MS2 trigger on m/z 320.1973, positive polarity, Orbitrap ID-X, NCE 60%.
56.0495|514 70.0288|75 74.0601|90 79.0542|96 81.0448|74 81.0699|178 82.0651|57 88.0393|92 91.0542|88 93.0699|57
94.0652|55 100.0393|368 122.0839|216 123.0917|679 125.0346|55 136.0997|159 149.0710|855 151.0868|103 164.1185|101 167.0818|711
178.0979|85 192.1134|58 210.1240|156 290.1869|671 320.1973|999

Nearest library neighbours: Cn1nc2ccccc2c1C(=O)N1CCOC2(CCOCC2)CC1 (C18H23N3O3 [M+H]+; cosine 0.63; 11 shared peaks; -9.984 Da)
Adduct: [M+H]+
Computed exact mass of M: 319.1896
Candidate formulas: C10H25N9OS (-0.8 ppm), C17H25N3O3 (+1.4 ppm), C15H27F2N3S (+2.0 ppm), C14H26FN3O4 (-2.2 ppm), C12H26ClN7O (+4.0 ppm); 8 CHNOPSFCl formulas within 5 ppm
Assigned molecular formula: C17H25N3O3
Assign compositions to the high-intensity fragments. 290.1869 C16H24N3O2+, 149.0710 C8H9N2O+, 123.0917 C7H11N2+
Mass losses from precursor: CH2O (formaldehyde) to 290.1869
RDBE: 7
SMILES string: O=C(c1cnc2n1CCCC2)N1CCOC2(CCOCC2)CC1
